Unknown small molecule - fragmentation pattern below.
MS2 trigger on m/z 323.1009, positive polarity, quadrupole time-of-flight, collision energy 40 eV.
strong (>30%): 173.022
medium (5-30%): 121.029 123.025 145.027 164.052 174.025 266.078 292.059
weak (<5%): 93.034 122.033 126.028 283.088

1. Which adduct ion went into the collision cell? [M+H]+
2. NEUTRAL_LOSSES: CH5N (methylamine) to 292.059
3. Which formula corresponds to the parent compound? C16H13F3N2O2
4. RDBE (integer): 10
5. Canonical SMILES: C(=O)(NC)c1ccc(NC(=O)c2ccc(C(F)(F)F)cc2)cc1
